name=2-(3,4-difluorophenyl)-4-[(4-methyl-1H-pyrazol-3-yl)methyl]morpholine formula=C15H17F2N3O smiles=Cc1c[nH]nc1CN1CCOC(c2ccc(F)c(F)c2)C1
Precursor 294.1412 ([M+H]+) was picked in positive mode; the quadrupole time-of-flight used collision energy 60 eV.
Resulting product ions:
m/z | relative abundance %
--- | ---
95.061 | 100
68.050 | 12
109.045 | 6
127.040 | 5
154.045 | 5
155.056 | 5
127.035 | 4
66.034 | 3
139.036 | 3
151.036 | 3
166.045 | 3
101.038 | 2
CCS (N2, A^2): 168.3
